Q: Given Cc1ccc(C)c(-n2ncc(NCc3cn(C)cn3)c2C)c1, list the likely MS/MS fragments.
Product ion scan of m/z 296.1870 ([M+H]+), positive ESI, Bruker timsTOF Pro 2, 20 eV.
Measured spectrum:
83.0605,3 (C4H7N2+)
95.0606,100 (C5H7N2+)
146.0969,9
151.0982,2
175.0985,7 (C9H11N4+)
214.1343,11 (C13H16N3+)
279.1611,8 (C17H19N4+)
296.1873,76 (C17H22N5+)
Collision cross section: 175.1
